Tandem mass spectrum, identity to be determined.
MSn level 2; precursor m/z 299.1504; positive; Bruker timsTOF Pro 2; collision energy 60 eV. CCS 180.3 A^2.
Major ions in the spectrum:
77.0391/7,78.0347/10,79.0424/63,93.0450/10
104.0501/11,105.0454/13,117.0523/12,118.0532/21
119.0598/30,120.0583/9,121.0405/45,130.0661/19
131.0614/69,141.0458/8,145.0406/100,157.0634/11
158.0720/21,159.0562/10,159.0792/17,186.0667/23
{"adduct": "[M+H]+", "neutral_mass": "298.1430", "precursor_ion": "C16H19N4O2+", "fragments": "186.0667 C10H8N3O+, 158.0720 C9H8N3+, 121.0405 C6H5N2O+, 104.0501 C7H6N+, 79.0424 C5H5N+", "formula": "C16H18N4O2", "rdbe": "10", "groups": "amide, alcohol, pyridine, pyrrolidine, pyrazole", "smiles": "Cc1c(C(=O)N2CC(O)C3(CC3)C2)cnn1-c1ccncc1"}
